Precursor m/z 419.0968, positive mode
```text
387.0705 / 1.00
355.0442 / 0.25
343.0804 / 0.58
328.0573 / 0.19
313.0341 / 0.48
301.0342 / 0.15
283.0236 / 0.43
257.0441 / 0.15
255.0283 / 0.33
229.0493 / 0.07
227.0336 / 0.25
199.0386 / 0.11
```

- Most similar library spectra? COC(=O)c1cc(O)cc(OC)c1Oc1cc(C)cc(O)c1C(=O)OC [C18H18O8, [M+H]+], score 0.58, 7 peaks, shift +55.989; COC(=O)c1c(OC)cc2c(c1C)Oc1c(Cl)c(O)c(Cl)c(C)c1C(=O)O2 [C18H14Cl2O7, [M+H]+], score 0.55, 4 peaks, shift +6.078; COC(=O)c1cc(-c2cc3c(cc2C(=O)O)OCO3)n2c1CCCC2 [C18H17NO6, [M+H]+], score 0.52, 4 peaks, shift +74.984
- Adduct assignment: [M+H]+
- Formulas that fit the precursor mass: C20H18O10 (-1.1 ppm), C17H10N10O4 (+2.1 ppm), C12H23Cl2F3N2O6 (+2.4 ppm), C16H20ClFN4O4S (+4.2 ppm); 128 CHNOPSFCl formulas within 5 ppm
- Molecular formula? C20H18O10
- Which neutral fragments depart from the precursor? CH4O (methanol) to 387.0705
- Is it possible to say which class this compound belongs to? Hydrolyzable tannins
- Title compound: Bifendate
- Suggested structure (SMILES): COC(=O)c1cc(OC)c2c(c1-c1c(C(=O)OC)cc(OC)c3c1OCO3)OCO2
- Which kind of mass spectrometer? Orbitrap ID-X
- Which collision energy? merged NCE 15/20/60
